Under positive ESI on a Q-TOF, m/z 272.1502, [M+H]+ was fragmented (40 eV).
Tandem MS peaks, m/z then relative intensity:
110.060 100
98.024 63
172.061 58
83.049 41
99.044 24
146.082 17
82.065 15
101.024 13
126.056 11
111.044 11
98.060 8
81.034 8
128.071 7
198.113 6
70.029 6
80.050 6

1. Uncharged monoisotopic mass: 271.1420
2. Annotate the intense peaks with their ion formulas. 172.061 C7H10NO4+; 110.060 C6H8NO+; 99.044 C5H7O2+; 98.024 C4H4NO2+; 83.049 C5H7O+
3. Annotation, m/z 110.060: C6H8NO+
4. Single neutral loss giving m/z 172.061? C6H12O
5. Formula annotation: C13H21NO5
6. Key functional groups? carboxylic acid; amide; alcohol; methoxy; piperidine
7. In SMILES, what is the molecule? C1CC(CC(=O)N2CCC(O)(C(=O)O)CC2)(OC)C1
